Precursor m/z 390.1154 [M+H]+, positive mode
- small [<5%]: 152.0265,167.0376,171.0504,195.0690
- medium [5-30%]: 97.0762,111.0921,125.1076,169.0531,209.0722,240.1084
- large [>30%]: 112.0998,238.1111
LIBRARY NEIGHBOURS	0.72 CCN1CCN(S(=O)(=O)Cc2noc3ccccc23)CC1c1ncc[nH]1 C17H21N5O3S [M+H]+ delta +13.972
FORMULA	C18H20ClN5OS
PRECURSOR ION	C18H21ClN5OS+
FRAGMENTS	238.1111 C12H17ClN3+, 112.0998 C6H12N2+, 97.0762 C5H9N2+
SMILES	CC(c1nc(-c2cccs2)no1)N1CCN(Cc2ncccc2Cl)CC1
INSTRUMENT	Bruker timsTOF Pro 2
COLLISION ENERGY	40 eV
CCS	193.9
